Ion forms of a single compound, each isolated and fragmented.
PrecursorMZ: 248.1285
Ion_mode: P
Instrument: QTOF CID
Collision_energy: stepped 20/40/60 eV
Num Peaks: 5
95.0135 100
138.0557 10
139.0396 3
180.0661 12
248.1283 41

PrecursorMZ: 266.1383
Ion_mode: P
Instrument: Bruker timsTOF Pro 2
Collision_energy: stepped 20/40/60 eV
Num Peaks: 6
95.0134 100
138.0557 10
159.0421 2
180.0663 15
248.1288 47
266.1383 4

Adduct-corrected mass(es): 265.1318 from 248.1285 as [M+H-H2O]+, 265.1310 from 266.1383 as [M+H]+.
FORMULA: C14H19NO4
FRAGMENTS: from the [M+H-H2O]+ precursor, 180.0661 C9H10NO3+; 138.0557 C7H8NO2+; 95.0135 C5H3O2+
NAME: 2-[4-(furan-3-carbonyl)morpholin-3-yl]cyclopentan-1-ol
SMILES: O=C(c1ccoc1)N1CCOCC1C1CCCC1O
